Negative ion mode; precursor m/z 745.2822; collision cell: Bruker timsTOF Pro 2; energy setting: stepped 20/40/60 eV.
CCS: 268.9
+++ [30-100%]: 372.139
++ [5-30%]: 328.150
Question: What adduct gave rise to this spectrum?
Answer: [2M-H]-
Question: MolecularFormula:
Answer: C19H23N3O3S
Question: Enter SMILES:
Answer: OC(=O)c1cccc(C(=O)N2CCC(CN(C)Cc3scnc3C)C2)c1
